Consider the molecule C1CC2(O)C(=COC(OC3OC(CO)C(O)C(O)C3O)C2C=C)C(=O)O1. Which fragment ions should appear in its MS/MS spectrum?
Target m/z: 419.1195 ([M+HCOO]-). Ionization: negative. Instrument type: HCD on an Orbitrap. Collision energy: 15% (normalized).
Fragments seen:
59.0135/0.083,
89.0241/0.323,
119.0348/0.165,
141.0191/0.190,
143.0347/0.098,
161.0453/0.158,
179.0557/1.000,
419.1180/0.087
